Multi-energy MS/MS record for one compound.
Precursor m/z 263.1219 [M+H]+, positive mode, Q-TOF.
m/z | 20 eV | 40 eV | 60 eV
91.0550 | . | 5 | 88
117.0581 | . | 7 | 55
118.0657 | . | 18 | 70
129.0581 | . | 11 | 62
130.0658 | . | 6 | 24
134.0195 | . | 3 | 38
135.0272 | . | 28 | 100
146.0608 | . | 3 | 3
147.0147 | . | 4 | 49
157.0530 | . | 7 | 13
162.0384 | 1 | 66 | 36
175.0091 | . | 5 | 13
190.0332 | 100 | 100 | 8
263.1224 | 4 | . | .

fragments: 190.0332 C10H8NOS+; 175.0091 C9H5NOS+; 162.0384 C9H8NS+; 147.0147 C8H5NS+
formula: C14H18N2OS
smiles: C(=O)(c1c[nH]cc1-c1ccc(C)s1)N(C)C(C)C
